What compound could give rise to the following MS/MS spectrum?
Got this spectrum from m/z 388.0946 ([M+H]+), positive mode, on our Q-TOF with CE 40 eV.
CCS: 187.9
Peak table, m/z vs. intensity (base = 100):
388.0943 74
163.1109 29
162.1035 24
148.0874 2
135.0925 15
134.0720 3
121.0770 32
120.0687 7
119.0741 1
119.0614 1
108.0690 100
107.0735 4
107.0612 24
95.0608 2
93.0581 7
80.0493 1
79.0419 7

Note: [M+H]+ assumed; M = 388.0946 - 1.0073 = 387.0873 Da.
Within 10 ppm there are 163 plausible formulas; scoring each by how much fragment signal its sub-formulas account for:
C16H14ClF4N5 -0.2 ppm, 100%
C19H18NO6P +0.4 ppm, 100%
C15H15F2N3O7 -1.2 ppm, 100%
C16H16F3N3O3S +2.3 ppm, 100%
C22H17N3S2 +2.4 ppm, 100%
Both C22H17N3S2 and C16H16F3N3O3S rationalize the MS/MS pattern to the same extent, and the correct formula is C16H16F3N3O3S (+2.3 ppm, RDBE 9).
Formulas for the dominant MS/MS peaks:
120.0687 C7H8N2+, loss of C9H9F3NO3S
79.0419 C5H5N+, loss of C11H12F3N2O3S
Product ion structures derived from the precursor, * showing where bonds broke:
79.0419 *c1ccncc1
Our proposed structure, O=S(=O)(c1ccc(OC(F)(F)F)cc1)N1CCN(c2ccncc2)CC1, matches the formula C16H16F3N3O3S.
